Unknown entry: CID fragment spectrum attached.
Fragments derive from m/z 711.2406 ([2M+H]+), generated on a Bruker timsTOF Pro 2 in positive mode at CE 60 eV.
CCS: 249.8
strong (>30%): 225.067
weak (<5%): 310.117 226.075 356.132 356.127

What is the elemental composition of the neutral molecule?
C18H17N3O5
Propose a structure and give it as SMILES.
O=C(Nc1cccc(C(=O)N2CCOC(C(=O)O)C2)c1)c1cccnc1
